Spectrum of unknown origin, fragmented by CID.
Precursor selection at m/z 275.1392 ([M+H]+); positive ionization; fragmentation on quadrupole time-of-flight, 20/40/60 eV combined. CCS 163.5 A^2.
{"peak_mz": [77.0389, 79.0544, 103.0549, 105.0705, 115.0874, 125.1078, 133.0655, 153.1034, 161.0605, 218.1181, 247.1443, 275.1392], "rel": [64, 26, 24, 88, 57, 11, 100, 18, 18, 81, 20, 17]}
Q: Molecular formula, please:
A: C15H18N2O3
Q: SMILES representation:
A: CC1CN(C(=O)C2(Oc3ccccc3)CC2)CC(=O)N1
Q: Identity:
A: 6-methyl-4-(1-phenoxycyclopropanecarbonyl)piperazin-2-one
